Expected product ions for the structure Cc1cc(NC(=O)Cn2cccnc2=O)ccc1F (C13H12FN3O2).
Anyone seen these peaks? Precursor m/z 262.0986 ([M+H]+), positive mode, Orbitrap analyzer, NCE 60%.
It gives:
| m/z | rel. int. | ion |
|---|---|---|
| 42.034 | 4 | C2H4N+ |
| 54.034 | 31 |  |
| 56.013 | 3 | C2H2NO+ |
| 56.049 | 7 |  |
| 69.008 | 29 |  |
| 81.044 | 4 | C4H5N2+ |
| 82.028 | 43 |  |
| 91.054 | 4 | C7H7+ |
| 97.039 | 33 | C4H5N2O+ |
| 100.039 | 24 |  |
| 109.039 | 100 | C5H5N2O+ |
| 109.076 | 5 |  |
| 110.052 | 6 | C7H7F+ |
| 111.060 | 12 | C7H8F+ |
| 123.048 | 3 | C7H6FN+ |
| 123.060 | 7 |  |
| 124.055 | 3 | C7H7FN+ |
| 137.034 | 5 | C6H5N2O2+ |
| 138.071 | 38 | C8H9FN+ |
| 151.043 | 4 | C8H6FNO+ |
